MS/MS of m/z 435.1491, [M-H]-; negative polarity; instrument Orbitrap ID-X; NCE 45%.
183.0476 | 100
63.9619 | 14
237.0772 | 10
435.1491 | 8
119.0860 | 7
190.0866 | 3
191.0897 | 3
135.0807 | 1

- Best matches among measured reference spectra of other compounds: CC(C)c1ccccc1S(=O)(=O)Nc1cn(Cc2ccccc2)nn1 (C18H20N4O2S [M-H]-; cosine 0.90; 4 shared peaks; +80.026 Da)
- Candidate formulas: C19H29FO8S (-0.8 ppm), C23H24N4O3S (-1.2 ppm), C18H33ClF3O2PS (-3.6 ppm), C21H23F3N4OS (+4.4 ppm); 108 CHNOPSFCl formulas within 5 ppm
- What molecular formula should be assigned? C23H24N4O3S
- MS2 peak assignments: 237.0772 C13H9N4O-, 183.0476 C9H11O2S-, 119.0860 C9H11-, 63.9619 O2S-
- Report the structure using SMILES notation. COc1ccc2nc(-c3ccc(C)c(NS(=O)(=O)c4cc(C)c(C)cc4C)c3)cn2n1
